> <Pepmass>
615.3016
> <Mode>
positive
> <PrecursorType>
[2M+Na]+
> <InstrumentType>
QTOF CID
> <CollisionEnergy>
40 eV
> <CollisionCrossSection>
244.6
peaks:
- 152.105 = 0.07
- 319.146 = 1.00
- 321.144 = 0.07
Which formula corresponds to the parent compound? C15H24N2O2S. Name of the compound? 2-(2-hydroxyethyl)-N-[3-(thiophen-2-yl)propyl]piperidine-1-carboxamide. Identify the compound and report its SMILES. O=C(NCCCc1cccs1)N1CCCCC1CCO.
